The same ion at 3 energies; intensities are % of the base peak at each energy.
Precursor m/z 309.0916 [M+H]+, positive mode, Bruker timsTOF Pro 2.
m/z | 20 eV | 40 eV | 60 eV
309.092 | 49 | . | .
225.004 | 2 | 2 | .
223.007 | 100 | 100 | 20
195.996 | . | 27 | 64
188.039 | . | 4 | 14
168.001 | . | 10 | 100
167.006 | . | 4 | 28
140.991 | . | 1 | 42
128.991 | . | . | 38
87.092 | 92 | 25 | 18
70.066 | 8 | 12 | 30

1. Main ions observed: 223.007 C10H5ClFN2O+, 128.991 C6H3ClF+, 87.092 C4H11N2+, 70.066 C4H8N+
2. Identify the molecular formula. C14H14ClFN4O
3. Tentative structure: NC1CCN(C(=O)c2c[nH]nc2-c2ccc(F)c(Cl)c2)C1
4. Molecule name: 1-[3-(3-chloro-4-fluorophenyl)-1H-pyrazole-4-carbonyl]pyrrolidin-3-amine
